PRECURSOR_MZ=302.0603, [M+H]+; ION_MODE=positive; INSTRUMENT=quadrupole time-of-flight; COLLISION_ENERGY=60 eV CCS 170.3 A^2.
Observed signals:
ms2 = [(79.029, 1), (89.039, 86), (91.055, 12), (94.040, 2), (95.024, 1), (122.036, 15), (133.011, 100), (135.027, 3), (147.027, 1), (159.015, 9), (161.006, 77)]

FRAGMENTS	161.006 C9H5OS+; 159.015 C9H5NS+; 135.027 C8H7S+; 133.011 C8H5S+; 122.036 C5H4N3O+
FORMULA	C14H11N3O3S
RDBE	11
SMILES	O=C(Nc1ccn(CC(=O)O)n1)c1cc2ccccc2s1
